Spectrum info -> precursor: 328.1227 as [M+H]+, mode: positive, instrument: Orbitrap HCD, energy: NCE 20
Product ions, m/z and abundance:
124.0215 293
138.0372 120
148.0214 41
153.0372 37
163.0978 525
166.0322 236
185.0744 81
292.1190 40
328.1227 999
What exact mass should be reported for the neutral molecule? 327.1154. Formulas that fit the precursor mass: C16H17N5OS (+0.1 ppm), C12H20ClF2N3O3 (-2.1 ppm), C13H15F2N5O3 (+3.4 ppm); 25 CHNOPSFCl formulas within 5 ppm. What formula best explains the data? C16H17N5OS. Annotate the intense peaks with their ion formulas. 166.0322 C8H8NOS+; 163.0978 C8H11N4+; 138.0372 C7H8NS+. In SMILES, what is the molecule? CC(C)c1nnc2ccc(SCC(=O)Nc3ccccc3)nn12.
